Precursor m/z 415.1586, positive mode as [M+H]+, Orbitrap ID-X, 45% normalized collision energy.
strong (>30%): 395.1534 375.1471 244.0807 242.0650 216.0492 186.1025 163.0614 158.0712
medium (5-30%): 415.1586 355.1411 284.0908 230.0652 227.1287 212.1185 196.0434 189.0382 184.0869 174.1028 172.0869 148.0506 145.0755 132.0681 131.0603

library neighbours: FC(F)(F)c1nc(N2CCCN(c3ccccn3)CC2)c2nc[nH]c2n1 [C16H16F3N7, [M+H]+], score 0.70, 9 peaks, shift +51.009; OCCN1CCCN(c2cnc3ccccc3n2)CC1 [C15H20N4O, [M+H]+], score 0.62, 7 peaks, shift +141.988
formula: C19H17F3N8
fragments: 395.1534 C19H17F2N8+; 186.1025 C11H12N3+; 158.0712 C9H8N3+
smiles: FC(F)(F)c1nnc2ccc(N3CCCN(c4cnc5ccccc5n4)CC3)nn12
